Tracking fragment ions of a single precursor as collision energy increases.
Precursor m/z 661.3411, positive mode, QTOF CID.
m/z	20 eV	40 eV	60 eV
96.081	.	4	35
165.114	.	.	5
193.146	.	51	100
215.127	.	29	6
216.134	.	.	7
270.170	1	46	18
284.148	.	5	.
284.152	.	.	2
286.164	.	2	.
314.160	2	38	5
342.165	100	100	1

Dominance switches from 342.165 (C14H21N7NaO2+) to 193.146 (C10H17N4+) across the collision energy range.
{"adduct": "[2M+Na]+", "fragments": "342.165 C14H21N7NaO2+, 193.146 C10H17N4+, 96.081 C6H10N+", "formula": "C14H21N7O2", "name": "methyl 1-{1-[(1-ethyl-1H-1,2,4-triazol-5-yl)methyl]piperidin-3-yl}-1H-1,2,3-triazole-4-carboxylate", "smiles": "CCn1ncnc1CN1CCCC(n2cc(C(=O)OC)nn2)C1"}
